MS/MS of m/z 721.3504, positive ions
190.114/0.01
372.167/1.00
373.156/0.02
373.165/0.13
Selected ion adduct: [2M+Na]+
Deduce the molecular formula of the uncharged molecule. C21H23N3O2
Rings/DBs: 12
Instrument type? Bruker timsTOF Pro 2
Collision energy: 20/40/60 eV combined
CCS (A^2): 271.8
